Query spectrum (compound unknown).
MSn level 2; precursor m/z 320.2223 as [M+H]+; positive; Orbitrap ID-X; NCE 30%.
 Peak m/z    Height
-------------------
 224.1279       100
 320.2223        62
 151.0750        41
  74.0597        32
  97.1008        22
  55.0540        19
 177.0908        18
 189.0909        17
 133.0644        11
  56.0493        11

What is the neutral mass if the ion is [M+H]+? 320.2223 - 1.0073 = 319.2150 Da.
Candidates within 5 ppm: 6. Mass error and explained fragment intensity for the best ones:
C19H29NO3 +0.9 ppm, 100%
C12H29N7OS -1.3 ppm, 81%
C14H30ClN5O +3.6 ppm, 96%
C13H30N5O2P +4.1 ppm, 68%
Top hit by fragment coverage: C19H29NO3 [+0.9 ppm, RDBE 6]
Top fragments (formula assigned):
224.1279 C12H18NO3+, loss of C7H12
189.0909 C12H13O2+, loss of C7H17NO
177.0908 C11H13O2+, loss of C8H17NO
151.0750 C9H11O2+, loss of C10H19NO
133.0644 C9H9O+, loss of C10H21NO2
97.1008 C7H13+, loss of C12H17NO3
74.0597 C3H8NO+, loss of C16H22O2
56.0493 C3H6N+, loss of C16H24O3
55.0540 C4H7+, loss of C15H23NO3
Pieces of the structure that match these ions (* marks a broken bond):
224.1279 *NCC(O)COc1ccc(C(=O)CC)cc1
189.0909 *CC(*)COc1ccc(C(=O)CC)cc1
177.0908 *C(*)COc1ccc(C(=O)CC)cc1
151.0750 *Oc1ccc(C(=O)CC)cc1
Output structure CCC(=O)c1ccc(OCC(O)CNC2CCCCCC2)cc1, formula C19H29NO3.
Similar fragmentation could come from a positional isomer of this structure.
